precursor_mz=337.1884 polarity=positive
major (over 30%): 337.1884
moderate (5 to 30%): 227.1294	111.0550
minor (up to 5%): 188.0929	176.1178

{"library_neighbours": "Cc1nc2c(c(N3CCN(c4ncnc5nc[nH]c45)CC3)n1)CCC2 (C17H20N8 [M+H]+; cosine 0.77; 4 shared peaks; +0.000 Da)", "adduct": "[M+H]+", "formula": "C17H20N8", "fragments": "188.0929 C9H10N5+", "rdbe": "12", "groups": "piperazine, pyrazole, pyrimidine", "smiles": "Cc1cc(N2CCN(c3ncnc4[nH]ncc34)CC2)nc(C2CC2)n1", "instrument": "Orbitrap ID-X", "collision_energy": "20% (normalized)"}
